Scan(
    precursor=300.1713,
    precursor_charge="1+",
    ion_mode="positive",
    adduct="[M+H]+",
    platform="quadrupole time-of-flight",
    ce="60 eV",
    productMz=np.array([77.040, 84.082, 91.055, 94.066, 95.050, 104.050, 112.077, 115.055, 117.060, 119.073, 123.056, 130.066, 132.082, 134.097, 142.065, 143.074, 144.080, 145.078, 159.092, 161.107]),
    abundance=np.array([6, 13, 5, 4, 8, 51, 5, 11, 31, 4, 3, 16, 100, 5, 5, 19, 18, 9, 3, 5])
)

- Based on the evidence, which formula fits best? C17H21N3O2
- Peak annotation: 144.080 C10H10N+; 143.074 C10H9N+; 132.082 C9H10N+; 130.066 C9H8N+; 117.060 C8H7N+; 115.055 C9H7+; 104.050 C7H6N+; 84.082 C5H10N+
- how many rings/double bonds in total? 9
- Putative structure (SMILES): O=C1CCCCC(C(=O)N2CCC=C(c3ccncc3)C2)N1
- Substance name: 7-{1,2,5,6-tetrahydro-[3,4'-bipyridine]-1-carbonyl}azepan-2-one
